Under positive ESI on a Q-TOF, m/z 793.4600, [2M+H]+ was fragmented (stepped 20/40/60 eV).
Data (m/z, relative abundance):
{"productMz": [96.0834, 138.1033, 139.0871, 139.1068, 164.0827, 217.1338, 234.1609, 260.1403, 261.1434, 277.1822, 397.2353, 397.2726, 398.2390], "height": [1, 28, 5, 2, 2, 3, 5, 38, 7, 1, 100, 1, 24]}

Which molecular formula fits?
C21H28N6O2
Give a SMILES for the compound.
O=C(CN1CCC(NC(=O)NC2CCc3[nH]cnc3C2)CC1)Nc1ccccc1
